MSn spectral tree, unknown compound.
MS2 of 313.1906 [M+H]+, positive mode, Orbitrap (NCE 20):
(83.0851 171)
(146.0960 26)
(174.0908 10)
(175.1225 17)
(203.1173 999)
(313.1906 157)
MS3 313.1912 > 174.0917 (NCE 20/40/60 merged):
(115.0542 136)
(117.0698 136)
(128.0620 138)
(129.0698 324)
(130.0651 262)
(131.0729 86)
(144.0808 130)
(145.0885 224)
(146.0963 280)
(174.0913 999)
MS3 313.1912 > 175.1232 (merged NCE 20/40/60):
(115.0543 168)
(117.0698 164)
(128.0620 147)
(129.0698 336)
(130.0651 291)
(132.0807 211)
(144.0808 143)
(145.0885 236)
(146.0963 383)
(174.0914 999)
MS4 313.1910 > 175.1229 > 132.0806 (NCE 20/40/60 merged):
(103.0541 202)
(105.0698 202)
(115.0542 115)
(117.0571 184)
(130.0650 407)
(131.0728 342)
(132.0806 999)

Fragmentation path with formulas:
C19H25N2O2+ -(C8H13NO)-> C11H12NO+
C19H25N2O2+ -(C8H10O2)-> C11H15N2+ -(C2H5N)-> C9H10N+
{"formula": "C19H24N2O2", "smiles": "O=C(C1CCCCC1)N1CC(=O)N2CCc3ccccc3C2C1", "name": "Praziquantel"}
